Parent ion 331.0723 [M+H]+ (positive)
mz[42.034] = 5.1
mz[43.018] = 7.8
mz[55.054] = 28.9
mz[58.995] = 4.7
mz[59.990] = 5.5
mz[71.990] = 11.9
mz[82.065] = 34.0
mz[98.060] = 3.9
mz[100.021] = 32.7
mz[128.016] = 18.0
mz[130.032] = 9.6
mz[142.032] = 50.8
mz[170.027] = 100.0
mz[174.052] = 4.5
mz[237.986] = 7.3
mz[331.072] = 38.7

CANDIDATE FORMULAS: C14H13F3N2O2S (+0.1 ppm), C12H16ClN4O3P (+0.5 ppm), C11H15ClN6O2S (-4.7 ppm); 51 CHNOPSFCl formulas within 5 ppm
FORMULA: C14H13F3N2O2S
RDBE: 8
GROUPS: amide; thioether; benzene ring; trifluoromethyl
SMILES: Cc1nc(SCC(=O)Nc2cccc(C(F)(F)F)c2)oc1C
INSTRUMENT: Orbitrap ID-X, MSn scans merged into one pseudo-MS2
COLLISION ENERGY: NCE 20/30/40/60 merged
